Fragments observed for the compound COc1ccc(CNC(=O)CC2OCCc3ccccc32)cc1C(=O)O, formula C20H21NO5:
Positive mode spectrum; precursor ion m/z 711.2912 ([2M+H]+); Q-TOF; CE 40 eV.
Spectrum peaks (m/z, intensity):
165.0551 (int. 100)[C9H9O3+] 356.1495 (int. 27)[C20H22NO5+] 338.1397 (int. 18)[C20H20NO4+] 190.0874 (int. 6)[C11H12NO2+] 133.0663 (int. 5)[C9H9O+]
